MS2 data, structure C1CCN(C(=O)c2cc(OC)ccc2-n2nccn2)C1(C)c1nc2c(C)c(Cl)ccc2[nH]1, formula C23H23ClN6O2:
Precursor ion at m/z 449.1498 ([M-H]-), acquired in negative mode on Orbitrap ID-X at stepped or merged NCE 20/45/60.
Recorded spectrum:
strong (>30%): 449.1480 219.0688
medium (5-30%): 231.0686 397.1422 204.0452 165.0666
weak (<5%): 68.0250 147.0560 117.0454 175.0383 248.0951 150.0430
